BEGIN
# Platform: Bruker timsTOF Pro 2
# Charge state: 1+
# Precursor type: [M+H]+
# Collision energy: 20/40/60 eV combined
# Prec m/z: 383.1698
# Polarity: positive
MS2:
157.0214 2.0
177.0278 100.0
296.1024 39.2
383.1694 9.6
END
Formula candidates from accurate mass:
C10H23ClF4N8O (+1.5 ppm), C18H21F3N4O2 (+2.3 ppm), C16H30O8S (-9.5 ppm); 96 CHNOPSFCl formulas within 10 ppm
Which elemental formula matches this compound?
C18H21F3N4O2
Assign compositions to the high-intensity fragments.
296.1024 C14H13F3N3O+, 177.0278 C6H4F3N2O+
Sum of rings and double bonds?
9
Structure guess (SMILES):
O=C(NCC(c1ccccc1)N1CCOCC1)c1cnn(CC(F)(F)F)c1
